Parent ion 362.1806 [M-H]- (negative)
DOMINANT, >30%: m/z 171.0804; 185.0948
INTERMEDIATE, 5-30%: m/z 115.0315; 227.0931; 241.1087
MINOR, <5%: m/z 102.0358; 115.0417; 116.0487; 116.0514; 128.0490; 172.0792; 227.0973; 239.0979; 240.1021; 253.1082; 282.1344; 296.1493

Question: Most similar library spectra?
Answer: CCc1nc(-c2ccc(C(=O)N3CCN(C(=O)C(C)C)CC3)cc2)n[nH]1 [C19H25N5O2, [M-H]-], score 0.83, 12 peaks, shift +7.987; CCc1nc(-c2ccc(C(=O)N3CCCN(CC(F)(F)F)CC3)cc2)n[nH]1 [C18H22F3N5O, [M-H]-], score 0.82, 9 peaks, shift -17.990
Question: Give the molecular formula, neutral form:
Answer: C18H23F2N5O
Question: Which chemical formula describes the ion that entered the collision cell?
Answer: C18H22F2N5O-
Question: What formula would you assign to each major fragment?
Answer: 296.1493 C16H18N5O-, 241.1087 C13H13N4O-, 227.0973 C14H12FN2-, 227.0931 C12H11N4O-, 171.0804 C12H11O-
Question: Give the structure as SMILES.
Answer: CCc1nc(-c2ccc(C(=O)N3CCCN(CC(F)F)CC3)cc2)n[nH]1
Question: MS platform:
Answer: Bruker timsTOF Pro 2
Question: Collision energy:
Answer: 60 eV
Question: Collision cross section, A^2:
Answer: 198.1
